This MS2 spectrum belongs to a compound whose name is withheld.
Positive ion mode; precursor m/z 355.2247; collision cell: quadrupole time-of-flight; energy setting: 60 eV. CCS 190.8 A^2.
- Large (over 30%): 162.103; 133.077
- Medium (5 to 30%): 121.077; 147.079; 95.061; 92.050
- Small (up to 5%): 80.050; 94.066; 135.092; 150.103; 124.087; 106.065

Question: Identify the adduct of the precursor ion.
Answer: [M+H]+
Question: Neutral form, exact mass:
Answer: 354.2168
Question: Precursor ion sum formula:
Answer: C19H27N6O+
Question: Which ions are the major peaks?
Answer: 162.103 C9H12N3+; 133.077 C8H9N2+; 121.077 C7H9N2+; 95.061 C5H7N2+; 92.050 C6H6N+
Question: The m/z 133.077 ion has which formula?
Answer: C8H9N2+
Question: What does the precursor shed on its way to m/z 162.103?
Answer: C10H15N3O
Question: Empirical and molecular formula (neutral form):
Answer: C19H26N6O
Question: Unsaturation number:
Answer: 10
Question: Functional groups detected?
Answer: lactam; aniline nitrogen; pyrazole; pyrimidine
Question: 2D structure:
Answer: Cc1cc(NCC2CCC(=O)N(C)C2c2cnn(C)c2)nc(C2CC2)n1
